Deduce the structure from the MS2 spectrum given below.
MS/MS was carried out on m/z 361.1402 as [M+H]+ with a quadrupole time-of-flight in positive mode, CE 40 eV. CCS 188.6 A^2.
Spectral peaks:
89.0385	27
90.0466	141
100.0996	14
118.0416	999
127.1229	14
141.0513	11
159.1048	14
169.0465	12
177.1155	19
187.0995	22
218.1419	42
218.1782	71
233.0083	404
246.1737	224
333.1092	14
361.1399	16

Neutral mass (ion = [M+H]+): 361.1402 - 1.0073 = 360.1329 Da.
There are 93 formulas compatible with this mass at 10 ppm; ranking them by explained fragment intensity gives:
C19H24N2OS2 -0.2 ppm, 100%
C16H22F2N2O3S +2.8 ppm, 100%
C12H21FN8S2 +4.1 ppm, 100%
Both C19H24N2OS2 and C16H22F2N2O3S rationalize the MS/MS pattern to the same extent, and the correct formula is C16H22F2N2O3S (+2.8 ppm, RDBE 6).
Going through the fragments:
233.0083 C9H7F2O3S+, loss of C7H16N2
218.1782 C14H22N2+, loss of C2HF2O3S
218.1419 C13H18N2O+, loss of C3H5F2O2S
118.0416 C8H6O+, loss of C8H17F2N2O2S
90.0466 C7H6+, loss of C9H17F2N2O3S
Fragmentation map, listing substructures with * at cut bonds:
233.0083 *C(=O)c1ccc(CS(=O)(=O)C(F)F)cc1
118.0416 *Cc1ccc(C(*)=O)cc1
90.0466 *Cc1ccc(*)cc1
Here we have 4-(difluoromethanesulfonylmethyl)-N-propyl-N-(pyrrolidin-3-yl)benzamide, C16H22F2N2O3S, whose SMILES is CCCN(C(=O)c1ccc(CS(=O)(=O)C(F)F)cc1)C1CCNC1.
